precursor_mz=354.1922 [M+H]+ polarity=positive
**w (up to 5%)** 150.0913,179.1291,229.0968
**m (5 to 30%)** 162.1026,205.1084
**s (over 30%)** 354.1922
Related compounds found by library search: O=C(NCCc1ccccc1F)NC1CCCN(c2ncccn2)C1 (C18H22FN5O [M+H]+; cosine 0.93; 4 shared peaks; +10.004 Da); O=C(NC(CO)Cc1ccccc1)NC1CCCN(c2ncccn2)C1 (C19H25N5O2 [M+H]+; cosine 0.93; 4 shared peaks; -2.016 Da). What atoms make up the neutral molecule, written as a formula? C19H23N5O2. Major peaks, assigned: 205.1084 C10H13N4O+; 179.1291 C9H15N4+; 162.1026 C9H12N3+. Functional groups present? amide, pyridine, piperidine. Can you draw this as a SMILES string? O=C(NC1CCCN(c2cccnn2)C1)C1CCOC1c1cccnc1. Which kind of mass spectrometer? Orbitrap ID-X. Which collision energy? 20% (normalized).
